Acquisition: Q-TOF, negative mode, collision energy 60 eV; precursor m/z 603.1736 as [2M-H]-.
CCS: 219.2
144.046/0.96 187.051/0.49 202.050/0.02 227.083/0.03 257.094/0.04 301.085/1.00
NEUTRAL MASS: 302.0903
FORMULA: C15H14N2O5
FRAGMENTS: 301.085 C15H13N2O5-, 257.094 C14H13N2O3-, 187.051 C10H7N2O2-, 144.046 C9H6NO-
RDBE: 10
SMILES: c12ccccc1nc(O)cc2C(=O)NC1CCOC1C(=O)O
